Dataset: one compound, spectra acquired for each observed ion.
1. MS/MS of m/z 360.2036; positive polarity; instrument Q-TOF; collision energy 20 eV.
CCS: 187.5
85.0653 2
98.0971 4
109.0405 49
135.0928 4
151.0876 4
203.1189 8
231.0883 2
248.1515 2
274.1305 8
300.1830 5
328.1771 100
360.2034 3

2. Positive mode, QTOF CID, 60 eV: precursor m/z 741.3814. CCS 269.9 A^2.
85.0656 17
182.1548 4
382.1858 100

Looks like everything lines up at 359.1963 from 360.2036 as [M+H]+, 359.1961 from 741.3814 as [2M+Na]+ neutral.
- What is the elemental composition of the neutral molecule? C18H25N5O3
- Product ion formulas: from the [M+H]+ precursor, 328.1771 C17H22N5O2+; 300.1830 C16H22N5O+; 274.1305 C13H16N5O2+; 151.0876 C8H11N2O+; 109.0405 C5H5N2O+
- Can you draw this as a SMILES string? COC(C(=O)N1CCCCCC1c1noc(-c2cnn(C)c2)n1)C1CC1
